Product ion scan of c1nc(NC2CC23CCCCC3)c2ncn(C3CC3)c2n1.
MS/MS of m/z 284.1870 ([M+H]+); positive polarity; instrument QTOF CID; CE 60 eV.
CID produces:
67.054 : 40
79.054 : 36
81.070 : 36
94.040 : 14
105.046 : 13
119.036 : 72
132.056 : 14
136.063 : 100
148.062 : 37
159.067 : 12
160.063 : 17
162.077 : 18
Collision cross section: 171.5
